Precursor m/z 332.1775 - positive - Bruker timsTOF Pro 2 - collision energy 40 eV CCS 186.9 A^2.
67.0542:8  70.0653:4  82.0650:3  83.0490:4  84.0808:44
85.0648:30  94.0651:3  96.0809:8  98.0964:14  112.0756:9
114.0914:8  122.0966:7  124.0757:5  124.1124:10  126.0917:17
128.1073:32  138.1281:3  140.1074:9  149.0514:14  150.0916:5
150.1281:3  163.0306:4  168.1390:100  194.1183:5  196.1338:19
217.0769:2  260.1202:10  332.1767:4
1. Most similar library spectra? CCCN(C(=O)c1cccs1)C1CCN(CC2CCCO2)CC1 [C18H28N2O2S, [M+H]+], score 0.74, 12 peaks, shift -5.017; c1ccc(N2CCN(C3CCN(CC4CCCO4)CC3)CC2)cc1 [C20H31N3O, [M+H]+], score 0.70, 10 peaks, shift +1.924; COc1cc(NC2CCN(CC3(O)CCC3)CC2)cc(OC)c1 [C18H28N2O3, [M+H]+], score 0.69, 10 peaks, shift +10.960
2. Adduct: [M+H]+
3. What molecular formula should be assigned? C18H22FN3O2
4. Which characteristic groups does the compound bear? tertiary amine, benzene ring, piperidine, aryl fluoride
5. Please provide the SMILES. n1c(-c2cccc(F)c2)noc1C1CCCN(CC2CCCO2)C1
